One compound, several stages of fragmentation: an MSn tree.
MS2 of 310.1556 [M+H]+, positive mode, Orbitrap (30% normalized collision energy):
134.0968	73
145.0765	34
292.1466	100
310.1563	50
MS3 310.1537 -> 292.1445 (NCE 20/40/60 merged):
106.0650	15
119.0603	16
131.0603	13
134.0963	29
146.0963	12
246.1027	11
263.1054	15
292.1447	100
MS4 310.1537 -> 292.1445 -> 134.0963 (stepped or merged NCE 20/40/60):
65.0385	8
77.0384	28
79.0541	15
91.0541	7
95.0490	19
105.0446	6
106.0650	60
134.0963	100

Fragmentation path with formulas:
C18H20N3O2+ -(H2O)-> C18H18N3O+ -(C9H6N2O)-> C9H12N+
formula: C18H19N3O2
smiles: CCN(C(=O)Cn1c(CO)nc2ccccc21)c1ccccc1
